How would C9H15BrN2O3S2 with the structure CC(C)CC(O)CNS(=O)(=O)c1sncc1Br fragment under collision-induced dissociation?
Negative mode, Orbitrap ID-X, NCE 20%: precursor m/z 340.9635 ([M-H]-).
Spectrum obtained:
mz 64.9698; rel 20
mz 78.9184; rel 38
mz 91.9807; rel 21
mz 114.0920; rel 5
mz 147.9528; rel 2
mz 161.9013; rel 22
mz 177.8961; rel 39
mz 178.0537; rel 31
mz 340.9630; rel 100
